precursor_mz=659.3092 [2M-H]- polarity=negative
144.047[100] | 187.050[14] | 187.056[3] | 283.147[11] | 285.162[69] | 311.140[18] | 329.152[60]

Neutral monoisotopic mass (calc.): 330.1580. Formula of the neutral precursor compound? C18H22N2O4. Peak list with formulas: 329.152 C18H21N2O4-, 311.140 C18H19N2O3-, 285.162 C17H21N2O2-, 187.050 C10H7N2O2-, 144.047 C9H6NO-. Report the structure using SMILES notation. N(CC(CC(=O)O)CC(C)C)C(=O)c1cccc(-c2cnco2)c1. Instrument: Bruker timsTOF Pro 2. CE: 60 eV. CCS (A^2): 253.8.
